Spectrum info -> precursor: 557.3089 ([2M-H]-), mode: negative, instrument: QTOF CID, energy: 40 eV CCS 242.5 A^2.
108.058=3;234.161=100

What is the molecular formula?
C14H21N3O3
Best-matching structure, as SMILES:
Cn1nccc1C(NC(=O)C1CC1C(C)(C)C)C(=O)O
